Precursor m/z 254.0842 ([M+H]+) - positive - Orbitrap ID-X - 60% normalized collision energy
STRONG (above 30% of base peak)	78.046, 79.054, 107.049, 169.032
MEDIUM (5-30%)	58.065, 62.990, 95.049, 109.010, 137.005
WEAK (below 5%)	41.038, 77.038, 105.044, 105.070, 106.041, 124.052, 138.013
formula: C12H15NO3S
groups: amide, benzene ring
smiles: C(=O)(Cc1ccccc1S(C)(=O)=O)NC1CC1
